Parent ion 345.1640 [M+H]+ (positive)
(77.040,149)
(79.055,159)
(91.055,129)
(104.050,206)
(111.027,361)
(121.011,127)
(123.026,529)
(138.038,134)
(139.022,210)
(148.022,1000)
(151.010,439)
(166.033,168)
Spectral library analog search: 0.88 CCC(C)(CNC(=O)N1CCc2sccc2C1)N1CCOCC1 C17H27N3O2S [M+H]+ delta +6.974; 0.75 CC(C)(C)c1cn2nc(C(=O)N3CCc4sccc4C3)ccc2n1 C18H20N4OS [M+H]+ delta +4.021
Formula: C19H24N2O2S
Identify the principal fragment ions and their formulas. 151.010 C7H5NOS+; 148.022 C8H6NS+; 123.026 C7H7S+; 111.027 C6H7S+; 104.050 C7H6N+
Structure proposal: CC(C)OCc1ccccc1CNC(=O)N1CCc2sccc2C1
MS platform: Bruker timsTOF Pro 2
CE: 60 eV
CCS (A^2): 183.3
